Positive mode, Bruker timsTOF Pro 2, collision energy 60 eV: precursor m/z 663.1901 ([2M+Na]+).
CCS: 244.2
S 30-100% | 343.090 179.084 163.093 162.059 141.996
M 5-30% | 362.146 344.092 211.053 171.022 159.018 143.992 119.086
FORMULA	C16H17FN2O2S
FRAGMENTS	171.022 C6H7N2O2S+; 141.996 C5H4NO2S+; 119.086 C9H11+
GROUPS	amide; alcohol; benzene ring; pyrrolidine; thiazole; aryl fluoride
SMILES	Cc1cc(F)ccc1C1CCCN1C(=O)c1csc(CO)n1
